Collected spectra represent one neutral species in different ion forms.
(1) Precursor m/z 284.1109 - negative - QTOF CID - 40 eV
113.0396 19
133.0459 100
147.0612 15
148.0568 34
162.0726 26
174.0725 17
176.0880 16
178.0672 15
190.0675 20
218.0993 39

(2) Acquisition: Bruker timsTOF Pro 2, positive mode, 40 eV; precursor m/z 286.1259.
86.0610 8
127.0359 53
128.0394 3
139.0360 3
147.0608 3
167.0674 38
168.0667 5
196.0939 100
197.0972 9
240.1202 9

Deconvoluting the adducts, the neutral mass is 285.1182 from 284.1109 as [M-H]-, 285.1186 from 286.1259 as [M+H]+.
{"formula": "C14H17F2NO3", "fragments": "from the [M-H]- precursor, 190.0675 C11H9FNO-, 162.0726 C10H9FN-, 148.0568 C9H7FN-, 133.0459 C9H6F-, 113.0396 C9H5-", "smiles": "CC(O)(CN1CCC(c2c(F)cccc2F)C1)C(=O)O"}
